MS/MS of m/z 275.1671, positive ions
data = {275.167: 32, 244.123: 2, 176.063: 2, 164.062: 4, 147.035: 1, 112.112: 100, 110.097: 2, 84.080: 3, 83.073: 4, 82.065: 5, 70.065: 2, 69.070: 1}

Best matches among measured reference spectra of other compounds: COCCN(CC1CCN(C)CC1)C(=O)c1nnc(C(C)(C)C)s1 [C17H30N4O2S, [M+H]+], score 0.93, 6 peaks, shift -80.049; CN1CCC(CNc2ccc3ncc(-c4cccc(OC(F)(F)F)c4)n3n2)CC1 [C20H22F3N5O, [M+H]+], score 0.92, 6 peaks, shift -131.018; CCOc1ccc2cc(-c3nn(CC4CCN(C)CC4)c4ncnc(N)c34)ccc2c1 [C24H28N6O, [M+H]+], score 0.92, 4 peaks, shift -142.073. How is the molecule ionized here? [M+H]+. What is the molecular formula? C15H19FN4. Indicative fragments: 84.080 = tetrahydropyridinium (piperidine type). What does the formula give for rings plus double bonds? 8. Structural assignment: C1CN(C)CCC1CNc1ncnc2cccc(F)c12. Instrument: Bruker timsTOF Pro 2. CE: stepped 20/40/60 eV. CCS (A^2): 160.1.
